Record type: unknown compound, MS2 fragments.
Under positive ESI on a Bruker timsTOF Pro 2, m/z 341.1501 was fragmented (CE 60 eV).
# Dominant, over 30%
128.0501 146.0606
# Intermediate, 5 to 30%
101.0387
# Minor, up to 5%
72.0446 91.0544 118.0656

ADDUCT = [M+H]+
FORMULA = C19H20N2O4
SMILES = COc1ccc(OCCNC(=O)C2CC(=O)Nc3ccccc32)cc1
